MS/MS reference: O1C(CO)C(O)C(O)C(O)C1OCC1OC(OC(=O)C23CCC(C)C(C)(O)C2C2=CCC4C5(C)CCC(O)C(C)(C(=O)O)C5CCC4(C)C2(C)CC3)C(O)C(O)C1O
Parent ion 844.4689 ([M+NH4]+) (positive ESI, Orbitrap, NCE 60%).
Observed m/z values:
81.0696:397 85.0282:478 93.0698:405 95.0853:765 105.0696:488 107.0853:669 119.0854:999 121.1010:473 131.0856:492 133.1012:495 143.0857:331 145.1012:661 147.1169:571 159.1168:553 173.1327:525 175.1484:482 185.1326:353 187.1484:594 199.1483:540 201.1638:380
